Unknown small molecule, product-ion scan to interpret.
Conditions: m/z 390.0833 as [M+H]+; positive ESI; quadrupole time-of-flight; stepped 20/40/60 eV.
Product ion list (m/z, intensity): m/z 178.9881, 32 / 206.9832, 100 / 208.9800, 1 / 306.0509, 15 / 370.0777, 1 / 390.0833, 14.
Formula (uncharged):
C16H15ClF3N3O3
SMILES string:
COC1CC(c2nc(C)no2)N(C(=O)c2ccc(Cl)cc2C(F)(F)F)C1
Molecule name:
5-[(2R,4S)-1-[4-chloro-2-(trifluoromethyl)benzoyl]-4-methoxypyrrolidin-2-yl]-3-methyl-1,2,4-oxadiazole
